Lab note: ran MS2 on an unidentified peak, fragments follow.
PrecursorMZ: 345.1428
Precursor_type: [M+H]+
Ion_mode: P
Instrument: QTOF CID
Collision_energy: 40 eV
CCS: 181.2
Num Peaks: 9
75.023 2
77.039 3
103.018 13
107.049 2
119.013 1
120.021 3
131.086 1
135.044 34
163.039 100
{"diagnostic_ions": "77.039 = phenyl", "formula": "C16H19F3N2O3", "rdbe": "7", "smiles": "COC(=O)c1ccc(C(=O)N2CCN(C(C)C(F)(F)F)CC2)cc1"}
